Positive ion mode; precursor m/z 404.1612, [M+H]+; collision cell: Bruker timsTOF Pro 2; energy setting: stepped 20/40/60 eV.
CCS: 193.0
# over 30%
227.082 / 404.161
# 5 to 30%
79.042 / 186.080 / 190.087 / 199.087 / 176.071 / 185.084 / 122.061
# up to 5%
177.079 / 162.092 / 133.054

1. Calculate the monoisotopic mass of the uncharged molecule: 403.1532
2. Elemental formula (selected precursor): C23H22N3O4+
3. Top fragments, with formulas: 227.082 C13H11N2O2+, 199.087 C12H11N2O+, 190.087 C11H12NO2+, 186.080 C11H10N2O+, 79.042 C5H5N+
4. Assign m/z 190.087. C11H12NO2+
5. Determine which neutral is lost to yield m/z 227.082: C10H11NO2
6. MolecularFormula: C23H21N3O4
7. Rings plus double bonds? 15
8. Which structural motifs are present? amide; lactam; benzene ring; pyridine
9. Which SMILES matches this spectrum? O=C(COc1ccc(N2CCCC2=O)cc1)Nc1ccc(Oc2ccncc2)cc1
